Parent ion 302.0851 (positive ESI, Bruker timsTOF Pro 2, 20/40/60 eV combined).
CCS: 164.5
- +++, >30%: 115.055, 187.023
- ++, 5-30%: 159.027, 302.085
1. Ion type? [M+H]+
2. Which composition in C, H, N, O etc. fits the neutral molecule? C16H15NO3S
3. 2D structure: O=C(O)C1CCN(C(=O)c2sccc2-c2ccccc2)C1
